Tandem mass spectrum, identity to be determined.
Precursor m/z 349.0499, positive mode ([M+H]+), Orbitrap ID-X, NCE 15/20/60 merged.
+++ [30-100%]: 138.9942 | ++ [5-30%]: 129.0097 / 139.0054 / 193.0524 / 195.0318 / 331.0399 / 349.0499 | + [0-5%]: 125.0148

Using [M+H]+, the arithmetic 349.0499 - 1.0073 gives 348.0426 Da for M.
Filtering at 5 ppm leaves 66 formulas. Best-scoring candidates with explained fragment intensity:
C10H7F3N6O5 -1.1 ppm, 100%
C17H14Cl2N2O2 -1.8 ppm, 100%
C13H17O7PS -1.8 ppm, 100%
C13H6F2N6O4 +2.2 ppm, 100%
C14H17ClO6S -2.3 ppm, 100%
Fragment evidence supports C17H14Cl2N2O2 and C10H7F3N6O5 equally; accepted formula C17H14Cl2N2O2 at -1.8 ppm with RDBE 11.
Key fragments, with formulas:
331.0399 C17H13Cl2N2O+, loss of water (H2O)
195.0318 C9H8ClN2O+, loss of C8H7ClO
193.0524 C10H10ClN2+, loss of C7H5ClO2
138.9942 C7H4ClO+, loss of C10H11ClN2O
Substructures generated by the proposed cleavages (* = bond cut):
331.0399 *C1(c2ccc(Cl)cc2)CC(C)=NN1C(=O)c1ccccc1Cl
193.0524 *N1N=C(C)CC1(*)c1ccc(Cl)cc1
138.9942 *C(=O)c1ccccc1Cl
Verdict: CC1=NN(C(=O)c2ccccc2Cl)C(O)(c2ccc(Cl)cc2)C1 (formula C17H14Cl2N2O2).
